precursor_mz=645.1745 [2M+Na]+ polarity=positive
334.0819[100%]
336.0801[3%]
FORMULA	C15H18ClNO4
INSTRUMENT	Bruker timsTOF Pro 2
COLLISION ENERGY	stepped 20/40/60 eV
CCS	235.2
